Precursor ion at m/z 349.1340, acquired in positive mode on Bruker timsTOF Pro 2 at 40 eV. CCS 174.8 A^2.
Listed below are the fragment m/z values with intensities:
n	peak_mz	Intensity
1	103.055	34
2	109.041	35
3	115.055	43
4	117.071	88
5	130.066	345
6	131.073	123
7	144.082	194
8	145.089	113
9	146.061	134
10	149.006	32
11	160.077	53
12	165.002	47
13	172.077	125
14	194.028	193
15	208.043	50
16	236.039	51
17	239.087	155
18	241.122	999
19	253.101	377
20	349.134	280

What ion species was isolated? [M+H]+. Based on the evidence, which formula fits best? C16H20N4O3S. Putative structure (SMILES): CN(C)S(=O)(=O)c1cccc2c1CCN(C(=O)Cn1ccnc1)C2.
